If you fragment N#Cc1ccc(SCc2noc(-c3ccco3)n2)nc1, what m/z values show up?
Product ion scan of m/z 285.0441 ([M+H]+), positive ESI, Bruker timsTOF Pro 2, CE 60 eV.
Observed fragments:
│ mz │ Relative intensity │
│ 103.029 │ 100 │
│ 94.029 │ 94 │
│ 95.013 │ 39 │
│ 76.019 │ 32 │
│ 137.017 │ 10 │
│ 75.011 │ 5 │
│ 92.038 │ 4 │
│ 147.002 │ 4 │
│ 78.035 │ 3 │
│ 121.040 │ 3 │
